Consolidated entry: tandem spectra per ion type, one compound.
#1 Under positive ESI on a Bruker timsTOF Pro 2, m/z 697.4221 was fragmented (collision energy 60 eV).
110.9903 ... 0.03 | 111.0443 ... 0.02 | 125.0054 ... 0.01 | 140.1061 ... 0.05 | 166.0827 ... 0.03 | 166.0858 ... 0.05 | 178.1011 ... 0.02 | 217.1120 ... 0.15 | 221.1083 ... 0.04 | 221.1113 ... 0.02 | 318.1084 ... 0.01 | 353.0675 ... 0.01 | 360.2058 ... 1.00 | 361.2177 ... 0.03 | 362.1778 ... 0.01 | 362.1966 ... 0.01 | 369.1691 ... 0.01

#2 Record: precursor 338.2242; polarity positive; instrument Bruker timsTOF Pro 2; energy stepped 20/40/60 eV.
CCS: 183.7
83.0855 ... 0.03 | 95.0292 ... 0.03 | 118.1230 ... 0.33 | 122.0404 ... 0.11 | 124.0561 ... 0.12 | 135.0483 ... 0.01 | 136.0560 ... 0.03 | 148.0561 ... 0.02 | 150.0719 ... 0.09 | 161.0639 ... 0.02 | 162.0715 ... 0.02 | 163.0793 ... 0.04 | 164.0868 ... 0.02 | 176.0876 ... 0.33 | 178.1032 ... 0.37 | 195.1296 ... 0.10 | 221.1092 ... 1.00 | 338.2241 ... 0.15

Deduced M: 337.2164 from 697.4221 as [2M+Na]+; 337.2169 from 338.2242 as [M+H]+.
Q: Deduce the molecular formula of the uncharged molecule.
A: C18H28FN3O2
Q: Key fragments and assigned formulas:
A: from the [M+H]+ precursor, 221.1092 C12H14FN2O+; 178.1032 C11H13FN+; 176.0876 C11H11FN+; 124.0561 C7H7FN+; 118.1230 C6H16NO+
Q: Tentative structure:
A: CC(C)CC(CO)NC(=O)NCC1CCN(c2ccc(F)cc2)C1
